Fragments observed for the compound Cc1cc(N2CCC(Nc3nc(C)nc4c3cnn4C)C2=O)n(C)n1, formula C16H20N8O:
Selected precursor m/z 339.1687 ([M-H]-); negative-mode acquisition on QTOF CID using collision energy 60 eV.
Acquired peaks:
79.0304 7 C4H3N2-
90.0098 20
91.0304 10 C5H3N2-
95.0489 3
105.0331 3
105.0460 13 C6H5N2-
106.0415 4 C5H4N3-
121.0521 5
131.0357 6 C6H3N4-
146.0608 29
158.0469 9 C7H4N5-
161.0839 100 C8H9N4-
162.0797 19 C7H8N5-
172.0628 32 C8H6N5-
188.0951 35 C9H10N5-
Collision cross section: 189.1
